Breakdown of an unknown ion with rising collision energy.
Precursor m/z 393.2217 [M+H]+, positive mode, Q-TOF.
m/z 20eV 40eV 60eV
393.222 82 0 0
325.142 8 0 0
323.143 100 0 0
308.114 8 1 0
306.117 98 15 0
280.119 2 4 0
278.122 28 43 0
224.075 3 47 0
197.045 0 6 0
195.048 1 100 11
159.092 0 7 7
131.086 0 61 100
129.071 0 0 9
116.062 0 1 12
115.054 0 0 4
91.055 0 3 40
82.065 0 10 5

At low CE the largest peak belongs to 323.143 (C16H23N2O3S+); by high CE, 131.086 (C10H11+) is largest.
Interpreted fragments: 323.143 C16H23N2O3S+, 306.117 C16H20NO3S+, 278.122 C15H20NO2S+, 224.075 C11H14NO2S+, 195.048 C10H11O2S+, 131.086 C10H11+, 116.062 C9H8+, 91.055 C7H7+
Which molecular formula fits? C21H32N2O3S
What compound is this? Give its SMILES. CCC(C)(C)NC(=O)C1CCN(S(=O)(=O)c2ccc3c(c2)CCCC3)CC1
